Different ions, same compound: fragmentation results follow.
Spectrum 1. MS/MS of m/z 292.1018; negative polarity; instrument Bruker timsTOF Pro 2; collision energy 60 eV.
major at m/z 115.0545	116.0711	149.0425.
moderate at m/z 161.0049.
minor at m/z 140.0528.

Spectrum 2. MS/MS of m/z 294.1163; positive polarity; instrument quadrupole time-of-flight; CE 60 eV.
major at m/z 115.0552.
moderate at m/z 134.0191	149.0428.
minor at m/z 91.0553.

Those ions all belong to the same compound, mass 293.1091 from 292.1018 as [M-H]-, 293.1090 from 294.1163 as [M+H]+.
Q: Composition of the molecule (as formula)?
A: C15H19NO3S
Q: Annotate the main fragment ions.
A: from the [M+H]+ precursor, 149.0428 C9H9S+, 134.0191 C8H6S+, 115.0552 C9H7+, 91.0553 C7H7+
Q: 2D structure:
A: CCN(CCC(=O)O)C(=O)C1SCCc2ccccc21
